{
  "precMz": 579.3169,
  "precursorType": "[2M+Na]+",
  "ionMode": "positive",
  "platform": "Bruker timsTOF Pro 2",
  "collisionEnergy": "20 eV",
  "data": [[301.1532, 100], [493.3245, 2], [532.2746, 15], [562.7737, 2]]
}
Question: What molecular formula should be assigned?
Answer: C15H22N2O3
Question: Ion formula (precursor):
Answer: C30H44N4NaO6+
Question: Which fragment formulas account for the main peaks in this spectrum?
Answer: 301.1532 C15H22N2NaO3+
